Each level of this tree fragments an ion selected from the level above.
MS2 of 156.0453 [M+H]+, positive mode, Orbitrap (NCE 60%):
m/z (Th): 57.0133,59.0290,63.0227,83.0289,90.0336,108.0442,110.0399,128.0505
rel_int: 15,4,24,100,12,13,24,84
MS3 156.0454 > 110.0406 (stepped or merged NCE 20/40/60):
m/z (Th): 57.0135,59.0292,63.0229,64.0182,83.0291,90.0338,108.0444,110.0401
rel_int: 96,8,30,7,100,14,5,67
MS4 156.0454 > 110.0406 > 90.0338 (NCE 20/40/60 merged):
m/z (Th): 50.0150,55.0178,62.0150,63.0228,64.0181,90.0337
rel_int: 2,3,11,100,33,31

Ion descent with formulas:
C7H7FNO2+ -(CH2O2)-> C6H5FN+ -(FH)-> C6H4N+
Elemental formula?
C7H6FNO2
Can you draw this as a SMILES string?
O=C(O)Cc1ccc(F)cn1
State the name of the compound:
2-(5-FLUOROPYRIDIN-2-YL)ACETIC ACID
